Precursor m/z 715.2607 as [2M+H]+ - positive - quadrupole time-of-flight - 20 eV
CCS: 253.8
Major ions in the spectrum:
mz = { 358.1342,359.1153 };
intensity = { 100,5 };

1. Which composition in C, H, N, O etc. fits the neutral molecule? C17H19N5O2S
2. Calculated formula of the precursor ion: C34H39N10O4S2+
